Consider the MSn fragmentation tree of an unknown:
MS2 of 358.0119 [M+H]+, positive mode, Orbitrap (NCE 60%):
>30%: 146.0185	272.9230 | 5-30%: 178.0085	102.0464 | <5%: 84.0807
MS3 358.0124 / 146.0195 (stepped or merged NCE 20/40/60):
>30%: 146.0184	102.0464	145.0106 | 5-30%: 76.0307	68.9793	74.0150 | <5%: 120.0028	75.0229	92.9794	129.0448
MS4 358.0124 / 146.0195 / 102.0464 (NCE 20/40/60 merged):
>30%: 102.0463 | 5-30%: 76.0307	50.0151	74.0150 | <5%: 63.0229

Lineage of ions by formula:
C14H17INS+, minus C5H11IN gives C9H6S+, minus CS gives C8H6+
Question: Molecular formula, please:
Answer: C14H16INS
Question: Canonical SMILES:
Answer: Ic1ccc2scc(CN3CCCCC3)c2c1
